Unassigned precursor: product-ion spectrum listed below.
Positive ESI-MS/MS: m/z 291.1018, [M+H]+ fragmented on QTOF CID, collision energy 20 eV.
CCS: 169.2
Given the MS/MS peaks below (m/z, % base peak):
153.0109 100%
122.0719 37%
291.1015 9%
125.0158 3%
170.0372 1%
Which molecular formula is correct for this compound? C14H15ClN4O. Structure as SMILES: Cc1cc(Cl)ccc1C(=O)NC1(c2nnc[nH]2)CCC1.
